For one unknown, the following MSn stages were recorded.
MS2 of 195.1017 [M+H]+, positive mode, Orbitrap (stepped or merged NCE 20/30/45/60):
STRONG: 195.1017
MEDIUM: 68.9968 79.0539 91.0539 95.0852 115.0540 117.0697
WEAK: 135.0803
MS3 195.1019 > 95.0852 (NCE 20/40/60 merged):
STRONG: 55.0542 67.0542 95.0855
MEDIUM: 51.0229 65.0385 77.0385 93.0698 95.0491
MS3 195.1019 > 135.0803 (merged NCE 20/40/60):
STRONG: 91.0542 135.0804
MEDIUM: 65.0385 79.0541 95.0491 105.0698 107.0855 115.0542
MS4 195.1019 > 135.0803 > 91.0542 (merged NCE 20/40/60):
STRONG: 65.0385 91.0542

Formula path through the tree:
C11H15O3+ -(C2H4O2)-> C9H11O+ -(C2H4O)-> C7H7+
Formula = C11H14O3
Class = Pyranones and derivatives
Name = 5-[(E)-but-1-enyl]-4-methoxy-6-methylpyran-2-one
Smiles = CCC=Cc1c(OC)cc(=O)oc1C
